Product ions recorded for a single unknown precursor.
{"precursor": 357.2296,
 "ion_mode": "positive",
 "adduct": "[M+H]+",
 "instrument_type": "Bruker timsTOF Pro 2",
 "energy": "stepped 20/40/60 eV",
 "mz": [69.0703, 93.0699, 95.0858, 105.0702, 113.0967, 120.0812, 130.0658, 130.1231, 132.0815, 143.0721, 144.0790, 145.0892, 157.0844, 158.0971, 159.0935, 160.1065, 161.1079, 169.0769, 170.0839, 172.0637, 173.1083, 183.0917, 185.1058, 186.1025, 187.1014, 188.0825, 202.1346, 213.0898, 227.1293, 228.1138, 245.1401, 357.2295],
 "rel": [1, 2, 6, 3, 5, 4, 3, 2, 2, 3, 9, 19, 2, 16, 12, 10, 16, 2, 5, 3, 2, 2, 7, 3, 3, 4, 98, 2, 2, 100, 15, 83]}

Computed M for [M+H]+: 357.2296 - 1.0073 = 356.2223
Filtering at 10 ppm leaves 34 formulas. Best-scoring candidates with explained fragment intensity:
C11H30FN8O2P +2.8 ppm, 76%
C20H28N4O2 +3.1 ppm, 88%
C10H26F2N10O2 +4.2 ppm, 83%
C13H25FN10O +7.4 ppm, 58%
C18H27F3N4 +9.9 ppm, 55%
Going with C20H28N4O2 here - most fragments fit it, +3.1 ppm off, RDBE 9.
Key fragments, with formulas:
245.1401 C13H17N4O+, loss of C7H12O
228.1138 C13H14N3O+, loss of C7H15NO
202.1346 C12H16N3+, loss of C8H13NO2
188.0825 C10H10N3O+, loss of C10H19NO
170.0839 C11H10N2+, loss of C9H19N2O2
113.0967 C7H13O+, loss of C13H16N4O
95.0858 C7H11+, loss of C13H18N4O2
Observed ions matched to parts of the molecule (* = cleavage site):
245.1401 *NC(=O)Nc1cc(C)n(-c2cc(C)cc(C)c2)n1
228.1138 *C(=O)Nc1cc(C)n(-c2cc(C)cc(C)c2)n1
202.1346 *Nc1cc(C)n(-c2cc(C)cc(C)c2)n1
113.0967 *C(C)C1CCOCC1
Answer: C20H28N4O2, Cc1cc(C)cc(-n2nc(NC(=O)NC(C)C3CCOCC3)cc2C)c1
